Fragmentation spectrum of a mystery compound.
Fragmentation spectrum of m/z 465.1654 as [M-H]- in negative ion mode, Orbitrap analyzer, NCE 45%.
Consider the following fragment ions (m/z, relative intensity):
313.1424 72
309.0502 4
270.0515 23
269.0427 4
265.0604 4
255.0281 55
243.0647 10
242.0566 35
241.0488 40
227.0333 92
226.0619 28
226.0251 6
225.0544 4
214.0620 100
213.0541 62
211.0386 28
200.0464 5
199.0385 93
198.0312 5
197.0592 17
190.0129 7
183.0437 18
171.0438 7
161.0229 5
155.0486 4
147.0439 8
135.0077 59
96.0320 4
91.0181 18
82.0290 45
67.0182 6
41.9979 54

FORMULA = C25H26N2O7
SMILES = COc1cc(C2C(C(=O)c3ccco3)=C(O)C(=O)N2c2cc(C)on2)ccc1OCCC(C)C
